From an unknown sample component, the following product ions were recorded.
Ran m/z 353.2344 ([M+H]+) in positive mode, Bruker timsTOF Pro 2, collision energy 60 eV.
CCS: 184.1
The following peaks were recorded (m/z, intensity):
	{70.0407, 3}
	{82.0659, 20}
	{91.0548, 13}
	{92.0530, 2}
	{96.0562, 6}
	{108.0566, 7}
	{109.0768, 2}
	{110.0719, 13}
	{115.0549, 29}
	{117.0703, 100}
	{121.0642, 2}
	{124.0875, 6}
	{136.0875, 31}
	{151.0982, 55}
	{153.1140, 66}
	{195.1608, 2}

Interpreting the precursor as [M+H]+ gives M = 353.2344 - 1.0073, i.e. 352.2271 Da.
The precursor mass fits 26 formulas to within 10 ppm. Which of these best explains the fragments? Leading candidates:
C18H29FN4O2 -0.9 ppm, 100%
C21H28N4O +2.3 ppm, 100%
C14H25FN10 +6.7 ppm, 100%
Fragment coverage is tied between C21H28N4O and C14H25FN10; the assignment is C21H28N4O (+2.3 ppm, RDBE 10).
Assigned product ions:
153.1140 C7H13N4+, loss of C14H16O
151.0982 C7H11N4+, loss of C14H18O
136.0875 C7H10N3+, loss of C14H19NO
117.0703 C9H9+, loss of C12H20N4O
115.0549 C9H7+, loss of C12H22N4O
110.0719 C5H8N3+, loss of C16H21NO
108.0566 C5H6N3+, loss of C16H23NO
91.0548 C7H7+, loss of C14H22N4O; benzyl/tropylium
82.0659 C5H8N+, loss of C16H21N3O
For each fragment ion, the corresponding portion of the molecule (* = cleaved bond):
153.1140 *N1CCC(c2nncn2*)CC1
151.0982 *N1CCC(c2nncn2*)CC1
117.0703 *C1CCc2ccccc21
115.0549 *C1CCc2ccccc21
Answer: C21H28N4O, CC(C)n1cnnc1C1CCN(C(=O)CC2CCc3ccccc32)CC1
